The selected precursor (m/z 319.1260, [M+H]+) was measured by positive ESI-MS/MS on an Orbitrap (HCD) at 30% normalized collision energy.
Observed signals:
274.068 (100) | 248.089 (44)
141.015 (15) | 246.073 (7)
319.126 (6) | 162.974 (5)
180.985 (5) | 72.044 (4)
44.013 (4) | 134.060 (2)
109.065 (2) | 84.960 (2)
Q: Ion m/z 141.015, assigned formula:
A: C7H3F2O+
Q: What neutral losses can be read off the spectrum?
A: C2H7N (dimethylamine or ethylamine) to 274.068
Q: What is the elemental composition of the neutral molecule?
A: C17H16F2N2O2
Q: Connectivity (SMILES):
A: CCNC(=O)c1ccc(C)c(NC(=O)c2cccc(F)c2F)c1
